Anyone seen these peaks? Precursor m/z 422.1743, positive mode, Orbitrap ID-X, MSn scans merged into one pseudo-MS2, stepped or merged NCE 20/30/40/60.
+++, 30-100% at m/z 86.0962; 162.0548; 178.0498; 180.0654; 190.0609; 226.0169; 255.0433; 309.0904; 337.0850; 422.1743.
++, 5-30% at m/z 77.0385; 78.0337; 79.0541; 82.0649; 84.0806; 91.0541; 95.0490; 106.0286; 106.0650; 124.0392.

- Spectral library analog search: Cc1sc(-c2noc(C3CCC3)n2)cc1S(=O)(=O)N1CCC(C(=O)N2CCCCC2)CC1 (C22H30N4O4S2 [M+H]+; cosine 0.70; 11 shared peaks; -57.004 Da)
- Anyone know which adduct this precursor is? [M+H]+
- Write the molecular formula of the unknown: C20H27N3O5S
- Product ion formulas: 337.0850 C15H17N2O5S+, 309.0904 C14H17N2O4S+, 255.0433 C10H11N2O4S+, 226.0169 C9H8NO4S+, 162.0548 C9H8NO2+, 86.0962 C5H12N+, 82.0649 C5H8N+, 78.0337 C5H4N+
- Count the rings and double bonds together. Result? 9
- Any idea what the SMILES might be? CC1Oc2ccc(S(=O)(=O)N3CCC(C(=O)NC4CCCC4)CC3)cc2NC1=O
